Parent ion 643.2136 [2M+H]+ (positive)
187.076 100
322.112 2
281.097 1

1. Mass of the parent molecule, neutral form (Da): 321.1035
2. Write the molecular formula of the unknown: C16H19NO4S
3. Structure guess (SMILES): CS(=O)(=O)C1CN(C(=O)c2oc3c(C)ccc(C)c3c2C)C1
4. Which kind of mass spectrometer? Bruker timsTOF Pro 2
5. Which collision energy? 60 eV
6. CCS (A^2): 239.9
